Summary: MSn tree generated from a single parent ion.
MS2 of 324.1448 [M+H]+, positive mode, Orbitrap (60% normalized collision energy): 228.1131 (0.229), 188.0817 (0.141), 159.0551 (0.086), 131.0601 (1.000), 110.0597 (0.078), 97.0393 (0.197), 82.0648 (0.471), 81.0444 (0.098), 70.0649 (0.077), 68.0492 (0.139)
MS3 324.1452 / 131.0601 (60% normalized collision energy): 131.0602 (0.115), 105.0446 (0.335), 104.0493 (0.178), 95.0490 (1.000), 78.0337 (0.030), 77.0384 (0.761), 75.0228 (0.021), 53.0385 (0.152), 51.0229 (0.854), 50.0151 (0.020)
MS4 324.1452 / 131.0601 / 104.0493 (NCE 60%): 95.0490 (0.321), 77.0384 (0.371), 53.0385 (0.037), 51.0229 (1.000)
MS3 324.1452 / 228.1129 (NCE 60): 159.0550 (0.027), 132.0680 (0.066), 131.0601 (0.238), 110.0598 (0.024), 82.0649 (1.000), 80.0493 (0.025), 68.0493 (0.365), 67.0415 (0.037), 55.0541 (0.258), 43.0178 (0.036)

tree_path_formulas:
C17H18N5O2+, minus C9H11N3O2 gives C8H7N2+, minus CHN gives C7H6N+
C17H18N5O2+, minus C4H4N2O gives C13H14N3O+
1. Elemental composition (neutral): C17H17N5O2
2. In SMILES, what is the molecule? c1nc2ccccc2n1CC(=O)N1CCC(Oc2cnccn2)C1
